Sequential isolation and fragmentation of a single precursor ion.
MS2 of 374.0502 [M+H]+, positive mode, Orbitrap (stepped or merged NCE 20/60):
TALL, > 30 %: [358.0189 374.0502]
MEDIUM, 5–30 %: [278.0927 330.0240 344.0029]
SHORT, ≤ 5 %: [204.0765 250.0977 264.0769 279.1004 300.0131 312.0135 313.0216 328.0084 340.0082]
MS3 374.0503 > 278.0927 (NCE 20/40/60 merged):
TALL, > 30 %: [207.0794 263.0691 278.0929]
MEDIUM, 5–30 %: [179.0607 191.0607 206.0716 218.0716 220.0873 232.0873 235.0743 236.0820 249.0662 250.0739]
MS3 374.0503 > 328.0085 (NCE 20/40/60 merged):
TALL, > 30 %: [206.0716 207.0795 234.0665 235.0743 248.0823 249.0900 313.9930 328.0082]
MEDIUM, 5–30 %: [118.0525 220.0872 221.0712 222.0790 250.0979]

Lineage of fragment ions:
C17H17BrN3O2+ -(CH5Br)-> C16H12N3O2+
C17H17BrN3O2+ -(C2H6O)-> C15H11BrN3O+
Formula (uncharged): C17H16BrN3O2. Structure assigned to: EBE-A22. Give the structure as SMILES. c1(OC)cc2c(N(C)c3cccc(Br)c3)ncnc2cc1OC.
